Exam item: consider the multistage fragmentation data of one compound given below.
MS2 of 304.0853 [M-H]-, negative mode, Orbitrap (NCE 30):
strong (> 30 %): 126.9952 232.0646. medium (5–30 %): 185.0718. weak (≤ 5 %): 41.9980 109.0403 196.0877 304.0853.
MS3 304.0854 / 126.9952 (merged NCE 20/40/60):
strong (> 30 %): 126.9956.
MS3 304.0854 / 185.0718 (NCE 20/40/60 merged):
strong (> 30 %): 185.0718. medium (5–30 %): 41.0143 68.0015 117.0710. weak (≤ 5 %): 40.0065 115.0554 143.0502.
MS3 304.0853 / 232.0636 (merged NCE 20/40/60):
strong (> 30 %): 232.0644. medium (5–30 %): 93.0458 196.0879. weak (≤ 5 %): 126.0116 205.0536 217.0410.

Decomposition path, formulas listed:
C15H15ClN3O2-, minus C9H11N3O gives C6H4ClO-
C15H15ClN3O2-, minus C3H4O2 gives C12H11ClN3-
1. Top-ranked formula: C15H16ClN3O2
2. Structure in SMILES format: O=C(NCc1cc(C)ncn1)C(C)Oc1cccc(Cl)c1
